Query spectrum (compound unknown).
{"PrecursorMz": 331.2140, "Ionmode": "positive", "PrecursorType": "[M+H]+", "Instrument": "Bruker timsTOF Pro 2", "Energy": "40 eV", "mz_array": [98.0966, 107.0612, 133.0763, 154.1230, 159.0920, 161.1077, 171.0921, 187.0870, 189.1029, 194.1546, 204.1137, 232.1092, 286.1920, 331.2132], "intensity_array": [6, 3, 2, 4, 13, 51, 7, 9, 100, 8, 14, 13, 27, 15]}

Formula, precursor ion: C18H27N4O2+. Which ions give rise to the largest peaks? 286.1920 C17H24N3O+; 232.1092 C12H14N3O2+; 204.1137 C11H14N3O+; 194.1546 C12H20NO+; 189.1029 C11H13N2O+; 187.0870 C11H11N2O+; 161.1077 C10H13N2+; 159.0920 C10H11N2+. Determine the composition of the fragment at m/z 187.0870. C11H11N2O+. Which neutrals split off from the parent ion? CH3NO (formamide (or NH3 + CO)) to 286.1920. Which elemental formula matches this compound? C18H26N4O2. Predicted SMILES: CC1CCCN(C(=O)C2CCN(c3ccnc(C(N)=O)c3)CC2)C1.
